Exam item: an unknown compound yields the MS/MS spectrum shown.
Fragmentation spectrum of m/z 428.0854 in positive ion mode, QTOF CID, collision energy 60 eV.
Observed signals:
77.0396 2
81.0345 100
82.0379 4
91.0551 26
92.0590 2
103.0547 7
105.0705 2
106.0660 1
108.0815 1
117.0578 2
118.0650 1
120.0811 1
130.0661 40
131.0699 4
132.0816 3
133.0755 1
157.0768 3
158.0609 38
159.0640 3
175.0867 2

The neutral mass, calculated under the [M+H]+ assumption, is 428.0854 - 1.0073 = 427.0781 Da.
262 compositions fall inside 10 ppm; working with C19H17N5O3S2 (+2.0 ppm; RDBE 14).
Fragment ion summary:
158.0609 C10H8NO+, loss of C9H10N4O2S2
157.0768 C10H9N2+, loss of C9H9N3O3S2
130.0661 C9H8N+, loss of C10H10N4O3S2
91.0551 C7H7+, loss of C12H11N5O3S2
81.0345 C5H5O+, loss of C14H13N5O2S2
Fragment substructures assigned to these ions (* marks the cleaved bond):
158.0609 *c1cc(-c2ccc(C)cc2)no1
91.0551 *c1ccc(C)cc1
81.0345 *Cc1ccco1
Structure: N(Cc1ccco1)c1nnc(SCC(=O)Nc2cc(-c3ccc(C)cc3)no2)s1 (C19H17N5O3S2).
